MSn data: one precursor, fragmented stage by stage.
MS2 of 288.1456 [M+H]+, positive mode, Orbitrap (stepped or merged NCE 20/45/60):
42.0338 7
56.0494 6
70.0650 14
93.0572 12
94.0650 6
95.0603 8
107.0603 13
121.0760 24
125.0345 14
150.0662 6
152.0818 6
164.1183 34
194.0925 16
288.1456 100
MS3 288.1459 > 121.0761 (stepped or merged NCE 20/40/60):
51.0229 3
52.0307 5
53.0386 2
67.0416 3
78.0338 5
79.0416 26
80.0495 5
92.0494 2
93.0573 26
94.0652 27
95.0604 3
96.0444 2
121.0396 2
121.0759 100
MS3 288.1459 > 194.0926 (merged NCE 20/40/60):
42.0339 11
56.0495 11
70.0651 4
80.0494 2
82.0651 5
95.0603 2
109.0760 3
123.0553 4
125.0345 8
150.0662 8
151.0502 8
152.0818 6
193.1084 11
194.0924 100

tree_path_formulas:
C14H18N5O2+ -(C7H9N3O2)-> C7H9N2+
C14H18N5O2+ -(C5H6N2)-> C9H12N3O2+
Formula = C14H17N5O2
Smiles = Cn1c(C(=O)N2CCN(c3ccncc3)CC2)c[nH]c1=O
